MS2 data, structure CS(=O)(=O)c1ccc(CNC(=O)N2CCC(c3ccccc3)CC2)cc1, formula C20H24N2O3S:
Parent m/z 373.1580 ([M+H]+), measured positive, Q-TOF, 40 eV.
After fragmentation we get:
data <- data.frame(peak_mz = c(162.128, 145.102, 91.055, 117.070, 84.081, 107.049, 160.113, 188.107, 131.086, 105.070, 143.086, 130.078, 160.076, 159.080),
  relInt = c(100, 43, 29, 23, 21, 18, 8, 8, 7, 6, 6, 5, 4, 2))
Collision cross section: 200.6
